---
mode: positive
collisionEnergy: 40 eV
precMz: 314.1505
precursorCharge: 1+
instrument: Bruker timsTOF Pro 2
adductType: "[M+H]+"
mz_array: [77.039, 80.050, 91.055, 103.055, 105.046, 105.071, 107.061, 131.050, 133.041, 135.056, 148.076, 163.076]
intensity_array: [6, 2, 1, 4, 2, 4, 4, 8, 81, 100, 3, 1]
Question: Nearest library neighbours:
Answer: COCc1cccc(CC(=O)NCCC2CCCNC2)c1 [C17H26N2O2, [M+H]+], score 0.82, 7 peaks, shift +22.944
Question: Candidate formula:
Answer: C17H19N3O3
Question: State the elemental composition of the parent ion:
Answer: C17H20N3O3+
Question: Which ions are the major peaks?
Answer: 135.056 C7H7N2O+, 133.041 C7H5N2O+, 131.050 C9H7O+, 107.061 C6H7N2+, 105.071 C8H9+, 103.055 C8H7+, 77.039 C6H5+
Question: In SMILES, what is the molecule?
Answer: c12c(C(=O)NCCc3cccc(C(=O)OC)c3)n[nH]c1CCC2
